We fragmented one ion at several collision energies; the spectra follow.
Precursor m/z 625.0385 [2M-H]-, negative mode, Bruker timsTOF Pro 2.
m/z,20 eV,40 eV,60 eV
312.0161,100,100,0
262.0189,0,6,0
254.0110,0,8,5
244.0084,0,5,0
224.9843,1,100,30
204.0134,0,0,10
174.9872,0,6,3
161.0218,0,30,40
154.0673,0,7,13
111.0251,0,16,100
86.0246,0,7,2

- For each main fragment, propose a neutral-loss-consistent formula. 161.0218 C7H4F3O-, 111.0251 C6H4FO-
- What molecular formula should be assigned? C10H10F3NO5S
- SMILES: CN(CC(=O)O)S(=O)(=O)c1cc(F)ccc1OC(F)F
- Record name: 2-[N-methyl-2-(difluoromethoxy)-5-fluorobenzenesulfonamido]acetic acid
